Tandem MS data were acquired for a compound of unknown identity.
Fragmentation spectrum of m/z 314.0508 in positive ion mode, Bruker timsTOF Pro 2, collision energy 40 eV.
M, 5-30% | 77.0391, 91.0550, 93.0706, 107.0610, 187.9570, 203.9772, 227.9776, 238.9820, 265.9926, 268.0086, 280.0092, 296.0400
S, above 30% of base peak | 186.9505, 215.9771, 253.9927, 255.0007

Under [M+H]+, neutral M equals 314.0508 - 1.0073 = 313.0435 Da.
Allowing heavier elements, C12H16BrN3O2 fits at +3.0 ppm (RDBE 6).
Here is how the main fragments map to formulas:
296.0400 C12H15BrN3O+, loss of water (H2O)
253.9927 C9H9BrN3O+, loss of C3H8O
227.9776 C7H7BrN3O+, loss of C5H10O
215.9771 C6H7BrN3O+, loss of C6H10O
203.9772 C5H7BrN3O+, loss of C7H10O
186.9505 C5H4BrN2O+, loss of C7H13NO
91.0550 C7H7+, loss of C5H10BrN3O2
Possible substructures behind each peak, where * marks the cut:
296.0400 *C1(C2CC2)CCN(c2ncc(Br)c(OC)n2)C1
253.9927 *C1(*)CCN(c2ncc(Br)c(OC)n2)C1
203.9772 *N(*)c1ncc(Br)c(OC)n1
186.9505 *c1ncc(Br)c(OC)n1
Candidate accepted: COc1nc(N2CCC(O)(C3CC3)C2)ncc1Br, C12H16BrN3O2.
Chiral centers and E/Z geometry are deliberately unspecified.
